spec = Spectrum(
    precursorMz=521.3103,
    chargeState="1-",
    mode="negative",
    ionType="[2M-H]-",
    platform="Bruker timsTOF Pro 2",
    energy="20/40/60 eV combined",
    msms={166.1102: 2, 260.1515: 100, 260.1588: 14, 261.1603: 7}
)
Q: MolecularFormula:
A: C13H19N5O
Q: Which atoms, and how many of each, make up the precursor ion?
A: C26H37N10O2-
Q: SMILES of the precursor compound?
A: O=C(C1CC12CC2)N1CCCCC1Cc1nn[nH]n1
Q: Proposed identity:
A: 1-{spiro[2.2]pentane-1-carbonyl}-2-[(2H-1,2,3,4-tetrazol-5-yl)methyl]piperidine
